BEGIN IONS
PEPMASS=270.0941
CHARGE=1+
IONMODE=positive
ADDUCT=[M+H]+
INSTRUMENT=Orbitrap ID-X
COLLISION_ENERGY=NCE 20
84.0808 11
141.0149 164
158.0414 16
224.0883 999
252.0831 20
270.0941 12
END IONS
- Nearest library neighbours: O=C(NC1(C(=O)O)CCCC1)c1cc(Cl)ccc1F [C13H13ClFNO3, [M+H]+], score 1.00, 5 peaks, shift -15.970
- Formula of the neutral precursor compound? C13H13F2NO3
- What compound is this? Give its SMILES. O=C(NC1(C(=O)O)CCCC1)c1cc(F)ccc1F
